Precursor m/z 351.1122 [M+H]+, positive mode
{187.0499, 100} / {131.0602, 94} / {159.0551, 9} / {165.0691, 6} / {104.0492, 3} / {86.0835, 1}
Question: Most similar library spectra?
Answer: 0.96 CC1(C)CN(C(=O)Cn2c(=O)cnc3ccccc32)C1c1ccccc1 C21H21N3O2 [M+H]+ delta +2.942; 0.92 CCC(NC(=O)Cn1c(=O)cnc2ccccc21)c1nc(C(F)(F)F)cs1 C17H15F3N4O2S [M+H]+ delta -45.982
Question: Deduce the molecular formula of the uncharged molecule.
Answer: C15H18N4O4S
Question: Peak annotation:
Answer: 187.0499 C10H7N2O2+, 165.0691 C5H13N2O2S+, 159.0551 C9H7N2O+, 131.0602 C8H7N2+
Question: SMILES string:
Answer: CS(=O)(=O)N1CCN(C(=O)Cn2c(=O)cnc3ccccc32)CC1
Question: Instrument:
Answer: Orbitrap ID-X
Question: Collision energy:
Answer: stepped or merged NCE 15/20/60
